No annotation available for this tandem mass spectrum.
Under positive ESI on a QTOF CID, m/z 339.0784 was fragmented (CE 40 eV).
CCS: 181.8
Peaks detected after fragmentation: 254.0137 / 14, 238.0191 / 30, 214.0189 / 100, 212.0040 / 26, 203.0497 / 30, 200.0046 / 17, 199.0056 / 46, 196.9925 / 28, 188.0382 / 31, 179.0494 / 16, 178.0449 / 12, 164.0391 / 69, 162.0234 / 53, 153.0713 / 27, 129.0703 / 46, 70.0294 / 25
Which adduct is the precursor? [M+H]+
Top-ranked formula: C15H16Cl2N4O
Annotation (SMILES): CCn1nncc1C(=O)N1CCc2cc(Cl)c(Cl)cc2C1C
Name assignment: 6,7-dichloro-2-(1-ethyl-1H-1,2,3-triazole-5-carbonyl)-1-methyl-1,2,3,4-tetrahydroisoquinoline
